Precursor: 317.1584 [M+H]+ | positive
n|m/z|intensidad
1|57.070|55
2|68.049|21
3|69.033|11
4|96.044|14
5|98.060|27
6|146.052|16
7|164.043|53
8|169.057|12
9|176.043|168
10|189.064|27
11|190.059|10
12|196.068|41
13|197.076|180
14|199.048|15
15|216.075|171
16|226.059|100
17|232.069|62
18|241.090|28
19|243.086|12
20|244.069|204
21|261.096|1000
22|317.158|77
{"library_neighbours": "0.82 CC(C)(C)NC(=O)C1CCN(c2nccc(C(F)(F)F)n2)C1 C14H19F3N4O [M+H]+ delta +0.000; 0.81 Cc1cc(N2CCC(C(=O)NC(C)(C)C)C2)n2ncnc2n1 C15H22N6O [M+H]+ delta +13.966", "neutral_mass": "316.1511", "formula": "C14H19F3N4O", "fragments": "261.096 C10H12F3N4O+, 244.069 C10H9F3N3O+, 232.069 C9H9F3N3O+, 226.059 C10H7F3N3+, 216.075 C9H9F3N3+, 176.043 C6H5F3N3+, 164.043 C5H5F3N3+, 57.070 C4H9+", "diagnostic_ions": "57.070 = butyl cation", "groups": "amide, pyrrolidine, pyrimidine, trifluoromethyl", "smiles": "c1c(N2CCC(C(=O)NC(C)(C)C)C2)ncnc1C(F)(F)F", "instrument": "Orbitrap ID-X", "collision_energy": "NCE 60"}
